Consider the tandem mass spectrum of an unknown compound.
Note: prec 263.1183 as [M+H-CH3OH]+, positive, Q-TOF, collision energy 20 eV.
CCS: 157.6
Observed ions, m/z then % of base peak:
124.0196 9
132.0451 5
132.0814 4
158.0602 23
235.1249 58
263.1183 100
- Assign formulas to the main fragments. 235.1249 C13H16FN2O+, 124.0196 C6H3FNO+
- Formula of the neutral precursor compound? C15H19FN2O3
- Functional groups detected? ester, amide, methoxy, pyridine, aryl fluoride
- Structure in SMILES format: COC(=O)C1(N(C)C(=O)c2cncc(F)c2)CCCCC1
